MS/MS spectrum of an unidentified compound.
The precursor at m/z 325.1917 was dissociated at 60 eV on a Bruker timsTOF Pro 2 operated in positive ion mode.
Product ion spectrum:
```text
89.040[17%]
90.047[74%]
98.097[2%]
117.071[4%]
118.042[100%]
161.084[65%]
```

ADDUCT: [M+H]+
NEUTRAL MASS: 324.1838
FRAGMENTS: 161.084 C10H11NO+, 118.042 C8H6O+, 90.047 C7H6+, 89.040 C7H5+
FORMULA: C20H24N2O2
SMILES: O=C(NCCN1CCCC1)c1ccc(COc2ccccc2)cc1
NAME: 4-(phenoxymethyl)-N-[2-(pyrrolidin-1-yl)ethyl]benzamide
